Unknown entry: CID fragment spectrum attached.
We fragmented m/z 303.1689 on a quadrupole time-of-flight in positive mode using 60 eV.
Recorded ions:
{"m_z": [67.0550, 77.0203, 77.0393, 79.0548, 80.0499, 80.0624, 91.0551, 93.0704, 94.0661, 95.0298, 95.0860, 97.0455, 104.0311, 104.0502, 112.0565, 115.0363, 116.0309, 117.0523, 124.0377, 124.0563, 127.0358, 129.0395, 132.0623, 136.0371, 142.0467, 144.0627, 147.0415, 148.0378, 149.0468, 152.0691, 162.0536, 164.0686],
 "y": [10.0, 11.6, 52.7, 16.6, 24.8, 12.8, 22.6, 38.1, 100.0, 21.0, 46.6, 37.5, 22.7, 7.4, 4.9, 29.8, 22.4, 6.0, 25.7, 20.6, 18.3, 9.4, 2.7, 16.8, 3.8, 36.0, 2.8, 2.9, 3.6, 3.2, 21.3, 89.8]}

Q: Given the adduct [M+H]+, what is the neutral mass? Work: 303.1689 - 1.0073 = 302.1616 Da.
22 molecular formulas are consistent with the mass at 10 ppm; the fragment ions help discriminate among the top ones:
C15H21F3N2O +3.4 ppm, 100%
C15H24F2N2S -4.0 ppm, 78%
C13H18N8O +4.2 ppm, 84%
C18H20F2N2 +7.2 ppm, 78%
No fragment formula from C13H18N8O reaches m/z 104.0311, yet C15H21F3N2O explains it as C4H4F2N+.
C15H21F3N2O was retained as the molecular formula: +3.4 ppm, RDBE 5, best fragment agreement.
Explaining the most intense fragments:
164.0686 C7H9F3N+, loss of C8H13NO
124.0377 C4H5F3N+, loss of C11H17NO
116.0309 C5H4F2N+, loss of C10H18FNO
104.0311 C4H4F2N+, loss of C11H18FNO
95.0860 C7H11+, loss of C8H11F3N2O
93.0704 C7H9+, loss of C8H13F3N2O
80.0499 C5H6N+, loss of C10H16F3NO
Fragment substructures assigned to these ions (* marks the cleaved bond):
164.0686 *CC12CNCC1(C(F)(F)F)C2
95.0860 *C1CC2(CCC2)C1
93.0704 *C1CC2(CCC2)C1
80.0499 *C12CNCC1(*)C2
Conclusion: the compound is O=C(NCC12CNCC1(C(F)(F)F)C2)C1CC2(CCC2)C1, formula C15H21F3N2O.
